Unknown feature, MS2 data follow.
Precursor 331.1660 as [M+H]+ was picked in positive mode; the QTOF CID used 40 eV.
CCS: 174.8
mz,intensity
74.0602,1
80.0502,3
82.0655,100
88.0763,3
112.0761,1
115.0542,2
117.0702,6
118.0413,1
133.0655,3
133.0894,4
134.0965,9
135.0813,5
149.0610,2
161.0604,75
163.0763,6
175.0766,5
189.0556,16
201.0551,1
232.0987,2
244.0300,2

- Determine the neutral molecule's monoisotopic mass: 330.1580
- Formula, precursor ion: C18H23N2O4+
- Fragment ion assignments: 189.0556 C11H9O3+; 163.0763 C10H11O2+; 161.0604 C10H9O2+; 134.0965 C9H12N+; 82.0655 C5H8N+
- Deduce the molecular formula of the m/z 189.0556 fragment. C11H9O3+
- What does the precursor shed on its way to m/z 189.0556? C7H14N2O
- MolecularFormula: C18H22N2O4
- IHD? 9
- Substructures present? amide, methoxy, secondary amine, benzene ring, morpholine, pyrrolidine, furan
- Candidate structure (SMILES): COc1ccc2c(CC(=O)N3CCOC4(CCNC4)C3)coc2c1
